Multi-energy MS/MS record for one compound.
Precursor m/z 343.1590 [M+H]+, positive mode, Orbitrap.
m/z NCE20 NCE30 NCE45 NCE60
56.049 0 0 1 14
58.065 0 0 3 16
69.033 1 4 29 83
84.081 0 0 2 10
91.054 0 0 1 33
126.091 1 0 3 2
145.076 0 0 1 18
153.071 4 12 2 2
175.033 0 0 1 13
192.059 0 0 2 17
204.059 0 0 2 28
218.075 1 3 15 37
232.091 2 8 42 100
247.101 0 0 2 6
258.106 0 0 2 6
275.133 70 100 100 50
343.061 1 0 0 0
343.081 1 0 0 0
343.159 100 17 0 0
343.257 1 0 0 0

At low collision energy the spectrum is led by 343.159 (C18H23N4OS+); at high energy, 232.091 (C12H14N3S+) takes over.
FRAGMENTS: 275.133 C14H19N4S+, 232.091 C12H14N3S+, 218.075 C11H12N3S+, 204.059 C10H10N3S+, 192.059 C9H10N3S+, 175.033 C9H7N2S+, 91.054 C7H7+, 69.033 C4H5O+
FORMULA: C18H22N4OS
SMILES: O=C(C1CC1)N1CCCN(c2nnc(Cc3ccccc3)s2)CC1
